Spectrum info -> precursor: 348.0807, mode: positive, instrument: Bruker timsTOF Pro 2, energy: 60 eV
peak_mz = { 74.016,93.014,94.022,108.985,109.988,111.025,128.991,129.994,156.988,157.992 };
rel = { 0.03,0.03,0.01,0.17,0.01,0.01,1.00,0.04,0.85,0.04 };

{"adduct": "[M+H]+", "formula": "C18H15ClFNO3", "smiles": "COC(=O)C1CCN(C(=O)c2ccc(F)cc2Cl)c2ccccc21"}
